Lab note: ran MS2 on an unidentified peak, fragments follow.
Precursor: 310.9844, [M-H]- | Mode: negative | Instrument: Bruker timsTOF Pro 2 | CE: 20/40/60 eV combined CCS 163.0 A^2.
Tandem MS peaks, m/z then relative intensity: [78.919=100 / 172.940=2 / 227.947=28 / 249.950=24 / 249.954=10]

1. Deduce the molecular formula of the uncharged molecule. C12H10BrFN2O2
2. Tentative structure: Cc1cc(C(=O)NCc2cc(Br)ccc2F)on1
